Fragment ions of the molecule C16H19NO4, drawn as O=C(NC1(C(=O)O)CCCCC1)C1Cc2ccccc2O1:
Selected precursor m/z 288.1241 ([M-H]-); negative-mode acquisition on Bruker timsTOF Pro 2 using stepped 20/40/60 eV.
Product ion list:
intense (30-100%): 288.1237 119.0498 182.0822 | moderate (5-30%): 147.0448 244.1338 142.0871 245.1206 117.0343
Collision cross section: 173.2
